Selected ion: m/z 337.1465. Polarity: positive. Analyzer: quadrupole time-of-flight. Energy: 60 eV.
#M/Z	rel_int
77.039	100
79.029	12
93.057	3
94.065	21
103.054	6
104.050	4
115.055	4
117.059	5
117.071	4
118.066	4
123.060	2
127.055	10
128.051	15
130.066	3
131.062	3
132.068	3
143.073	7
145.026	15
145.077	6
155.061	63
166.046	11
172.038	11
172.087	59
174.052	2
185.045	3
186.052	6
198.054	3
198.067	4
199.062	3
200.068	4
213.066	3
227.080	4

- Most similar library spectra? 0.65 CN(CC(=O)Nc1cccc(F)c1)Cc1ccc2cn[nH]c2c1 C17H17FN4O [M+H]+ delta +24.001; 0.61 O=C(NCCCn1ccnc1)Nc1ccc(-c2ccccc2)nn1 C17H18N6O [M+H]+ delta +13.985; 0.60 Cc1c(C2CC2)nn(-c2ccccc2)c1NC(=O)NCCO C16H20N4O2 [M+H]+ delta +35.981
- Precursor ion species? [M+H]+
- Computed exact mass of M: 336.1386
- Which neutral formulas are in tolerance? C19H17FN4O (+1.7 ppm), C12H25N4O3PS (+2.2 ppm), C14H17F5N4 (+5.6 ppm), C8H19F3N6O5 (+6.9 ppm); 59 CHNOPSFCl formulas within 10 ppm
- Identify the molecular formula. C19H17FN4O
- Which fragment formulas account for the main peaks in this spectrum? 172.087 C10H10N3+; 155.061 C10H7N2+; 77.039 C6H5+
- Compound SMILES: O=C(NCCc1ccc(F)cc1)Nc1ccc(-c2ccccc2)nn1
